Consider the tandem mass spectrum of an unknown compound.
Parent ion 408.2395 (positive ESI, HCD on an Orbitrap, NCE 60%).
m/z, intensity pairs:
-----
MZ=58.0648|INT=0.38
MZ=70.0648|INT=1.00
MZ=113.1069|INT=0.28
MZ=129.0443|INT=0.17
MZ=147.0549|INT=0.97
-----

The [M+H]+ assignment implies a neutral mass of 408.2395 - 1.0073 = 407.2322 Da.
25 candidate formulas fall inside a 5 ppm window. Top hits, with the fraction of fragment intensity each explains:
C23H29N5O2 +0.2 ppm, 100%
C20H30FN5O3 -2.6 ppm, 100%
C21H34N3O3P -3.8 ppm, 100%
Result: C23H29N5O2 (+0.2 ppm, RDBE 12). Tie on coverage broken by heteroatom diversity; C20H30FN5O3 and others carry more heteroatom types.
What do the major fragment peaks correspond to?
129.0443 C8H5N2+, loss of C15H25N3O2
113.1069 C6H13N2+, loss of C17H17N3O2
70.0648 C4H8N+, loss of C19H22N4O2
58.0648 C3H8N+, loss of C20H22N4O2
Substructure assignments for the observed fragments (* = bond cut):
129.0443 *c1cnc2ccccc2n1
113.1069 *CN1CCN(C)CC1
Answer: C23H29N5O2, CN1CCN(CC#CCOC2CCN(C(=O)c3cnc4ccccc4n3)CC2)CC1
